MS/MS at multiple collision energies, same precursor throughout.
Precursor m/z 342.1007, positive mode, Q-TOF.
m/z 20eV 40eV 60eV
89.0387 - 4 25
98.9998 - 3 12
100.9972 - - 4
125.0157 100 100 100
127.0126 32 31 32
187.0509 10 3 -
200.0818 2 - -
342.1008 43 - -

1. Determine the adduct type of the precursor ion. [M+H]+
2. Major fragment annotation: 187.0509 C10H7N2O2+; 125.0157 C7H6Cl+; 89.0387 C7H5+
3. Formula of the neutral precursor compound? C18H16ClN3O2
4. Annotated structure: c1(C)noc(-c2ccc(C(=O)N(C)Cc3ccc(Cl)cc3)cc2)n1
5. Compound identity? N-[(4-chlorophenyl)methyl]-N-methyl-4-(3-methyl-1,2,4-oxadiazol-5-yl)benzamide
